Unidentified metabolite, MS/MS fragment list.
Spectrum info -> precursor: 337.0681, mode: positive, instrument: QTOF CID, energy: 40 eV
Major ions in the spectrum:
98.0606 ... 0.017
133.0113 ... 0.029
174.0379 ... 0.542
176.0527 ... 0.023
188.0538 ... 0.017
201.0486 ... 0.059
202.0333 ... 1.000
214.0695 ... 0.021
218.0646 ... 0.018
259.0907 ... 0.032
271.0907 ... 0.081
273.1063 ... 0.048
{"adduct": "[M+H]+", "fragments": "271.0907 C15H15N2OS+, 202.0333 C11H8NOS+, 174.0379 C10H8NS+", "formula": "C15H16N2O3S2", "rdbe": "9", "groups": "amide; benzene ring; thiazole", "smiles": "Cc1nc(-c2ccc(C(=O)N(C)C3CS(=O)(=O)C3)cc2)cs1"}
